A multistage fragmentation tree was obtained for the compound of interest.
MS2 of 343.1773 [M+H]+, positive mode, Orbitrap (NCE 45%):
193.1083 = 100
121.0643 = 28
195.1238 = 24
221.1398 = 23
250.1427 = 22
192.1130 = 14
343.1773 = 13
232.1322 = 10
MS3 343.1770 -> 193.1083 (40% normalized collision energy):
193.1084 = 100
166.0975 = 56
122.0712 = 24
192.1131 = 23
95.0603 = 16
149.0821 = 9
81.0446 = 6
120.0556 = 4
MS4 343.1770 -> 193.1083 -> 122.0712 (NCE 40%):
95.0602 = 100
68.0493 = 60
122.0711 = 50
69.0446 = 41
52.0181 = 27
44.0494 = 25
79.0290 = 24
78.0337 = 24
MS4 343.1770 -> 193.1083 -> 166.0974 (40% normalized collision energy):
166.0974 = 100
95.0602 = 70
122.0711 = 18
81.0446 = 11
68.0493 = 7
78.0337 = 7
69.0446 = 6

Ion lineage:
C18H23N4O3+ -(C9H10O2)-> C9H13N4O+ -(C3H5NO)-> C6H8N3+
C18H23N4O3+ -(C9H10O2)-> C9H13N4O+ -(CHN)-> C8H12N3O+
FORMULA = C18H22N4O3
SMILES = CC(Oc1ccccc1)C(=O)NCc1nccc(N2CCOCC2)n1
